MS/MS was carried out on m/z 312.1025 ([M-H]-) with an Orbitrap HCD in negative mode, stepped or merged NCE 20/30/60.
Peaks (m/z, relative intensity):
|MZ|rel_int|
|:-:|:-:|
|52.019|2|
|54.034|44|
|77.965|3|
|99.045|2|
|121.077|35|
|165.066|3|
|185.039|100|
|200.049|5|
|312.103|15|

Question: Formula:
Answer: C13H19N3O4S
Question: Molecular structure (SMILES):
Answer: Cn1nc(C2CC2)cc1S(=O)(=O)N1CCCC1(C)C(=O)O
